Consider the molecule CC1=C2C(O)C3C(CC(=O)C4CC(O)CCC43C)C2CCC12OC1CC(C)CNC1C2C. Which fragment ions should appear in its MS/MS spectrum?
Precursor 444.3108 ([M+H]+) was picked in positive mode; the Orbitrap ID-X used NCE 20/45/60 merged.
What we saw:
strong (>30%): 444.3103 [C27H42NO4+]
medium (5-30%): 67.0538 [C5H7+] 84.0803 [C5H10N+] 85.0643 [C5H9O+] 109.1007 [C8H13+] 114.0908 [C6H12NO+] 126.1271 [C8H16N+]
weak (<5%): 81.0694 [C6H9+] 93.0695 [C7H9+] 102.0908 [C5H12NO+] 157.1007 [C12H13+] 353.2109 [C23H29O3+]
